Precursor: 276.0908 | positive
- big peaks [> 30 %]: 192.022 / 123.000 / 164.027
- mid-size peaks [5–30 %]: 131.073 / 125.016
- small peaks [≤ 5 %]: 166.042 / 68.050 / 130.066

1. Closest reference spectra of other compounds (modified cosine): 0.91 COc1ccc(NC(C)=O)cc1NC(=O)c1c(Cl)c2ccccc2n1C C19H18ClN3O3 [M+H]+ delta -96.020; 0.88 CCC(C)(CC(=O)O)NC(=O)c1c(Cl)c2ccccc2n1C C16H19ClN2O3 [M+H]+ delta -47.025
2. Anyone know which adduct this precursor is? [M+H]+
3. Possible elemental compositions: C6H12F3N5O4 (-2.2 ppm), C14H14ClN3O (+3.6 ppm), C7H16F2N3O4P (-4.1 ppm), C9H20ClFNO3P (-6.6 ppm); 30 CHNOPSFCl formulas within 10 ppm
4. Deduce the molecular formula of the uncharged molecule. C14H14ClN3O
5. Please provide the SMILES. CC(CC#N)NC(=O)c1c(Cl)c2ccccc2n1C
6. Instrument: Bruker timsTOF Pro 2
7. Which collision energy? 40 eV
8. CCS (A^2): 161.1
